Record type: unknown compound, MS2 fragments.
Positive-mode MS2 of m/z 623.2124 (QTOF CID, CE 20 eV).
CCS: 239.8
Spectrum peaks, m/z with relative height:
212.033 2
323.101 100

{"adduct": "[2M+Na]+", "formula": "C16H16N2O4", "smiles": "O=C(O)C1CCCCN1C(=O)c1coc(-c2ccccc2)n1"}
